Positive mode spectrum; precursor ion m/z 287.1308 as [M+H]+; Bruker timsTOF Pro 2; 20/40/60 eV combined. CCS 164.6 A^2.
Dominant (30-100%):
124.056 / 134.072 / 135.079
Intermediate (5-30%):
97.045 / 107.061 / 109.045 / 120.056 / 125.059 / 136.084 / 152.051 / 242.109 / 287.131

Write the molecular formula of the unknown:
C15H15FN4O
What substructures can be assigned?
amide, tertiary amine, benzene ring, pyrimidine, aryl fluoride
Annotated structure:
NC(=O)C(c1ccc(F)cc1)N1CCc2cncnc2C1
What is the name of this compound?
2-(4-fluorophenyl)-2-{5H,6H,7H,8H-pyrido[3,4-d]pyrimidin-7-yl}acetamide
